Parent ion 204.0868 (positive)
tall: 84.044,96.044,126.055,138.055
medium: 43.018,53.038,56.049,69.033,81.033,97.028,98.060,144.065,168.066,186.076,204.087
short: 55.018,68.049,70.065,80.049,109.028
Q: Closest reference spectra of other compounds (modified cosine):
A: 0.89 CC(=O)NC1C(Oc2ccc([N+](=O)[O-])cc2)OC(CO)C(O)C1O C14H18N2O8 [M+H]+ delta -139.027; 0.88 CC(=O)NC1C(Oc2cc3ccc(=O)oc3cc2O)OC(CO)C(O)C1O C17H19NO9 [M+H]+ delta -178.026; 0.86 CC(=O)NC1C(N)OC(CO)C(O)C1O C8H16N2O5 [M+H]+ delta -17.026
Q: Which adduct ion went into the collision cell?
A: [M+H-H2O]+
Q: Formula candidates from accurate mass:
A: C8H15NO6 (+0.7 ppm), C9H19NOS2 (-3.2 ppm)
Q: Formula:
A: C8H15NO6
Q: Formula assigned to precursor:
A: C8H14NO5+
Q: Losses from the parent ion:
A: H2O (water) to 186.076, H4O2 (two waters) to 168.066
Q: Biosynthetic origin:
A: Carbohydrates / Aminosugars and aminoglycosides
Q: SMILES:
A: CC(=O)NC1C(O)OC(CO)C(O)C1O
Q: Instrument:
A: Orbitrap ID-X
Q: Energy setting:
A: merged NCE 15/20/60
